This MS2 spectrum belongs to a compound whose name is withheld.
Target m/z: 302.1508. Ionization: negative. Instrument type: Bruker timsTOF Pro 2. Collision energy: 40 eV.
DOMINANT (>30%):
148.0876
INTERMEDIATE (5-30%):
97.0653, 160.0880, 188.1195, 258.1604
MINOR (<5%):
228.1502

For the [M-H]- case the neutral comes to 302.1508 + 1.0073 = 303.1581 Da.
Q: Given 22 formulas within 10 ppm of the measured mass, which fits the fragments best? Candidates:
C16H21N3O3 -0.7 ppm, 100%
C10H22N7O2P +2.7 ppm, 100%
C9H18FN9O2 +4.4 ppm, 100%
Coverage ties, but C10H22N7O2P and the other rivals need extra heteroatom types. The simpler C16H21N3O3 is right (-0.7 ppm; RDBE 8).
With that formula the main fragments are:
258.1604 C15H20N3O-, loss of carbon dioxide (CO2)
188.1195 C11H14N3-, loss of C5H6O3
160.0880 C9H10N3-, loss of C7H10O3
148.0876 C8H10N3-, loss of C8H10O3
97.0653 C6H9O-, loss of C10H11N3O2
Answer: rac-(3aR,7aR)-2-(2-cyclopropyl-6-methylpyrimidin-4-yl)-octahydropyrano[3,4-c]pyrrole-7a-carboxylic acid; C16H21N3O3; Cc1cc(N2CC3COCCC3(C(=O)O)C2)nc(C2CC2)n1
